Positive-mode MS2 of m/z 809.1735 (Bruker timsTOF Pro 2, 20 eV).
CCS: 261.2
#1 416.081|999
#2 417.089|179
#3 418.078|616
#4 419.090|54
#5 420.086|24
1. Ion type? [2M+Na]+
2. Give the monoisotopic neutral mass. 393.0914
3. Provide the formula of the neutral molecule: C18H20ClN3O3S
4. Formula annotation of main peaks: 416.081 C18H20ClN3NaO3S+
